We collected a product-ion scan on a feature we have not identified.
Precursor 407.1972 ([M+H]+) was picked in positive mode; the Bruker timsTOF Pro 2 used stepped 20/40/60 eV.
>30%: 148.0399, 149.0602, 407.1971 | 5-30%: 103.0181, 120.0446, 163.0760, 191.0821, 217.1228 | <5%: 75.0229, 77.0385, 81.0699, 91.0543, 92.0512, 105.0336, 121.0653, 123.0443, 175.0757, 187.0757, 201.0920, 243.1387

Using [M+H]+, the arithmetic 407.1972 - 1.0073 gives 406.1899 Da for M.
Against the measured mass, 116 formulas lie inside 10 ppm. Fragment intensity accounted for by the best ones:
C17H26N8O2S 0.0 ppm, 99%
C21H27FN2O5 -1.2 ppm, 100%
C15H28FN6O4P +1.4 ppm, 99%
C24H26N2O4 +1.6 ppm, 99%
Coverage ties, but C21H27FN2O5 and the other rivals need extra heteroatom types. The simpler C24H26N2O4 is right (+1.6 ppm; RDBE 13).
Can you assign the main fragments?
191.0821 C10H11N2O2+, loss of C14H16O2
163.0760 C10H11O2+, loss of C14H16N2O2
149.0602 C9H9O2+, loss of C15H18N2O2
148.0399 C8H6NO2+, loss of C16H21NO2
103.0181 C7H3O+, loss of C17H24N2O3
Annotation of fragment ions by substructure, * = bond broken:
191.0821 *C(C)N(*)C(=O)c1ccc(C(N)=O)cc1
163.0760 *c1cc2c(cc1C(*)C)OCCO2
148.0399 *C(=O)c1ccc(C(N)=O)cc1
Structure: CC1c2cc3c(cc2C2(CCCC2)CN1C(=O)c1ccc(C(N)=O)cc1)OCCO3 (C24H26N2O4).
